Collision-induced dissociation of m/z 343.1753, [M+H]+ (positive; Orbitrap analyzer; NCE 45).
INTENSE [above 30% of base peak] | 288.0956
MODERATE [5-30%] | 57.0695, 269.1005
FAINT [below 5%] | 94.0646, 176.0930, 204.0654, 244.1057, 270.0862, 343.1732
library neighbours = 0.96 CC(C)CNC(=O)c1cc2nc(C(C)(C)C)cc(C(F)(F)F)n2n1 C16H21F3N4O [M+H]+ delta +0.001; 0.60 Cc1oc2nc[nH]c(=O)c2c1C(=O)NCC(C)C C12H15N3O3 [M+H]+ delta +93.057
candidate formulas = C17H26O7 (+0.5 ppm), C14H26F3N2O2P (-1.1 ppm), C16H24F2N4S (-2.8 ppm), C18H22N4O3 (-3.4 ppm), C14H18N10O (+4.4 ppm); 25 CHNOPSFCl formulas within 5 ppm
formula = C18H22N4O3
fragments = 94.0646 C6H8N+; 57.0695 C4H9+
smiles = Cc1onc(-c2ccccc2)c1C(=O)NNC(=O)NC1CCCCC1
